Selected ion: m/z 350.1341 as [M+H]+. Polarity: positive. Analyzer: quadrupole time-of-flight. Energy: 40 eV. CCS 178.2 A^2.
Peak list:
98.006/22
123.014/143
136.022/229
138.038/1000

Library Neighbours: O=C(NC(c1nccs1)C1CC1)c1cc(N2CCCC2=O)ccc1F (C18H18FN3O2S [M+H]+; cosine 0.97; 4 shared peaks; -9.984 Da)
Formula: C17H20FN3O2S
Fragments: 136.022 C7H6NS+
Groups: urea; benzene ring; thiazole; aryl fluoride
Smiles: CC(COc1cccc(F)c1)NC(=O)NC(c1nccs1)C1CC1
